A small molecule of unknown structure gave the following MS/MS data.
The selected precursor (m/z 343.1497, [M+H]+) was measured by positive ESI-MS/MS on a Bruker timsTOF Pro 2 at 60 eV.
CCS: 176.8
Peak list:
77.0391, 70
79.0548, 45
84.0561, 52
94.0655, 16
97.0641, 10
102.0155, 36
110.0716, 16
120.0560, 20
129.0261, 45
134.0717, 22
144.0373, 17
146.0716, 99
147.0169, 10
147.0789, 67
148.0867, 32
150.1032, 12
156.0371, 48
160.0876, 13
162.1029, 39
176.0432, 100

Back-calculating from [M+H]+, 343.1497 - 1.0073 yields a neutral mass of 342.1424 Da.
Mass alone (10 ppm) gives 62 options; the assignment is C14H17F3N6O, error +2.4 ppm, RDBE 8.
Fragments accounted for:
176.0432 C6H5F3N3+, loss of C8H13N3O
156.0371 C6H4F2N3+, loss of C8H14FN3O
146.0716 C8H8N3+, loss of C6H10F3N3O
84.0561 C3H6N3+, loss of C11H12F3N3O
77.0391 C6H5+, loss of C8H13F3N6O
Here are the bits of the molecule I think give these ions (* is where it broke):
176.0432 *CNc1nccc(C(F)(F)F)n1
146.0716 *C1CC(c2nncn2C)CC1*
84.0561 *c1nncn1C
Match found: C14H17F3N6O / Cn1cnnc1C1CC(O)C(CNc2nccc(C(F)(F)F)n2)C1
